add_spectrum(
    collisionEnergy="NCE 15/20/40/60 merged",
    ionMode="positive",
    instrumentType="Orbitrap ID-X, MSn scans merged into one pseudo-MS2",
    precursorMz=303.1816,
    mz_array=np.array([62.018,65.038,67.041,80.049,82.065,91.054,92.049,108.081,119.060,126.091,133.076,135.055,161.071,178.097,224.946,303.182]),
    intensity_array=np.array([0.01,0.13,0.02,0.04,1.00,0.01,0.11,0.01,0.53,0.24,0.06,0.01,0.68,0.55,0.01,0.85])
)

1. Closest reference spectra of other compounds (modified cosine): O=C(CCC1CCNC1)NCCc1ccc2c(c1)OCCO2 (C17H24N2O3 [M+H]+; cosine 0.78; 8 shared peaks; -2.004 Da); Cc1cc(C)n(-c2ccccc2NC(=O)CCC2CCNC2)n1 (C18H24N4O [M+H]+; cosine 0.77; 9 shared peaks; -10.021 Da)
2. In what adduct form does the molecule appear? [M+H]+
3. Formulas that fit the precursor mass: C16H22N4O2 (+0.2 ppm), C9H22N10S (-2.1 ppm), C11H25F3N4S (-2.9 ppm), C11H23ClN8 (+3.0 ppm); 10 CHNOPSFCl formulas within 5 ppm
4. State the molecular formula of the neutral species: C16H22N4O2
5. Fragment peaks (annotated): 178.097 C9H12N3O+; 161.071 C9H9N2O+; 126.091 C7H12NO+; 119.060 C7H7N2+; 82.065 C5H8N+
6. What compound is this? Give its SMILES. O=C(CCC1CCNC1)NCCn1c(=O)[nH]c2ccccc21
